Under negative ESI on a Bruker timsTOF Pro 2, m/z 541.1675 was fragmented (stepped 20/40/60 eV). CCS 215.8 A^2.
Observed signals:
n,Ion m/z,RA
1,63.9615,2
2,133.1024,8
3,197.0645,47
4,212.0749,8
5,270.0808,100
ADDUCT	[2M-H]-
NEUTRAL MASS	271.0878
FORMULA	C12H17NO4S
FRAGMENTS	270.0808 C12H16NO4S-; 212.0749 C10H14NO2S-; 197.0645 C10H13O2S-; 133.1024 C10H13-
RDBE	5
GROUPS	carboxylic acid; sulfonamide; benzene ring
SMILES	Cc1cc(C)c(C)c(S(=O)(=O)NCC(=O)O)c1C
